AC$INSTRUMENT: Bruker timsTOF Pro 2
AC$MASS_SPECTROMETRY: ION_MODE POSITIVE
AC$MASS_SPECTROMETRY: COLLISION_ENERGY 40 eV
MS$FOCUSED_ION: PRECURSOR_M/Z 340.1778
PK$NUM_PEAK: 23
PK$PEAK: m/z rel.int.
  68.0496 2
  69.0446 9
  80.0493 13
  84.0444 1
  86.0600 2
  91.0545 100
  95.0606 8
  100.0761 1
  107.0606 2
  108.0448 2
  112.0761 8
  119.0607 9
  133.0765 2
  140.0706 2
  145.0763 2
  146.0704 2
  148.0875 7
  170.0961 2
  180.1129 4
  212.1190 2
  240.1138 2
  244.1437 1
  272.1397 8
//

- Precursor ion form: [M+H]+
- Which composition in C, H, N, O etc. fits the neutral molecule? C18H21N5O2
- Diagnostic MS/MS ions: 91.0545 = benzyl/tropylium
- Structural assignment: COC1CC(c2ncc[nH]2)N(Cc2nc(Cc3ccccc3)no2)C1
